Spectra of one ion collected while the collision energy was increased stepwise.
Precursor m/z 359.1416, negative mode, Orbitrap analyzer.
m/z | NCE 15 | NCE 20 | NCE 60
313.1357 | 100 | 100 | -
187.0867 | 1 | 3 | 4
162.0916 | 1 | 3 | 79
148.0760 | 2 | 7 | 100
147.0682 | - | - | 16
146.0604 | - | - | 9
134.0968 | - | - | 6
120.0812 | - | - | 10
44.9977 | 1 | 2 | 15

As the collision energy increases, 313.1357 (C18H18FN2O2-) gives way to 148.0760 (C9H10NO-) as the dominant ion.
Which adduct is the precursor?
[M+HCOO]-
Which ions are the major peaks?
313.1357 C18H18FN2O2-; 162.0916 C10H12NO-; 148.0760 C9H10NO-; 147.0682 C9H9NO-
What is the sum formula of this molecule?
C18H19FN2O2
2D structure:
O=C(COc1ccnc2c1CCCC2)NCc1ccccc1F
